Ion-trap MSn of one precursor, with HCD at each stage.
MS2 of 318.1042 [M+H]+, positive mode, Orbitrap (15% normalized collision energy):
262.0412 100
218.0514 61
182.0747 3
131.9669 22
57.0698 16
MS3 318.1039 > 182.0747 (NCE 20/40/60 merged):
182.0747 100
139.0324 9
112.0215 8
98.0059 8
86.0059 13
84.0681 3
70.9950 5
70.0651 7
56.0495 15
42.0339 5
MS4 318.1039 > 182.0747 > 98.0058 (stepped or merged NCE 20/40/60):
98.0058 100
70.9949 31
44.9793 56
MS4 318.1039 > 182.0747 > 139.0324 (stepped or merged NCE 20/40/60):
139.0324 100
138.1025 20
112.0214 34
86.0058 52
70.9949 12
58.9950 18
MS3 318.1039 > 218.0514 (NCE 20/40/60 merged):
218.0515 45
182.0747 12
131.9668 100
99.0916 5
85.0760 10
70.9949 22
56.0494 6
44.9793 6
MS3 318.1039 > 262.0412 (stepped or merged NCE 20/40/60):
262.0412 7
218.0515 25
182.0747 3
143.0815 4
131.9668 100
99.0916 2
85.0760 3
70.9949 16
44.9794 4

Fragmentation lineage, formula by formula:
C13H21ClN3O2S+ -(C5H9ClO2)-> C8H12N3S+ -(C4H8N2)-> C4H4NS+
C13H21ClN3O2S+ -(C5H9ClO2)-> C8H12N3S+ -(C2H5N)-> C6H7N2S+
C13H21ClN3O2S+ -(C5H8O2)-> C8H13ClN3S+
C13H21ClN3O2S+ -(C4H8)-> C9H13ClN3O2S+
Formula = C13H20ClN3O2S
Smiles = CC(C)(C)OC(=O)N1CCN(Cc2cnc(Cl)s2)CC1
